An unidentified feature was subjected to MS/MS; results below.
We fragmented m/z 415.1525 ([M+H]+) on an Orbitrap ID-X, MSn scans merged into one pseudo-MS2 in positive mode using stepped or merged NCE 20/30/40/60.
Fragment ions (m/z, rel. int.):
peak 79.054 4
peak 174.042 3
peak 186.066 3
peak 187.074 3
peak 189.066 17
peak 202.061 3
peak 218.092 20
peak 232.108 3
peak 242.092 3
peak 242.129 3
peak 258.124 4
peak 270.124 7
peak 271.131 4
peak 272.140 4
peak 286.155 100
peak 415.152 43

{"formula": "C21H23ClN4O3", "smiles": "COc1cc2ncnc(N3CCC(COc4ccncc4Cl)CC3)c2cc1OC", "name": "4-(4-{[(3-chloropyridin-4-yl)oxy]methyl}piperidin-1-yl)-6,7-dimethoxyquinazoline"}
